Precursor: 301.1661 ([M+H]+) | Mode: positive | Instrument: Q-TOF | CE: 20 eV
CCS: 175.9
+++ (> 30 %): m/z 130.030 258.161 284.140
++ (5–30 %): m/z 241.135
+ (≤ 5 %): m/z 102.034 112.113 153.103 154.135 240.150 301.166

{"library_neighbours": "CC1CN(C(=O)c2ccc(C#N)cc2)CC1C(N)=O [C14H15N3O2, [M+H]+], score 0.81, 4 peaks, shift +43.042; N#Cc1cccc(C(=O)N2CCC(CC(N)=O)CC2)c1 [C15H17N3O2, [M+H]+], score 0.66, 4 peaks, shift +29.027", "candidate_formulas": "C16H20N4O2 (+0.7 ppm), C10H26Cl2N6 (-2.6 ppm), C11H21ClN8 (+3.5 ppm), C15H25ClN2O2 (-5.4 ppm); 27 CHNOPSFCl formulas within 10 ppm", "formula": "C16H20N4O2", "fragments": "284.140 C16H18N3O2+, 258.161 C15H20N3O+, 130.030 C8H4NO+", "neutral_losses": "H3N (ammonia) to 284.140, CHNO (isocyanic acid) to 258.161", "name": "1-{3-methyl-1-[4-(1,2,4-oxadiazol-3-yl)benzoyl]piperidin-2-yl}methanamine", "smiles": "CC1CCCN(C(=O)c2ccc(-c3ncon3)cc2)C1CN"}
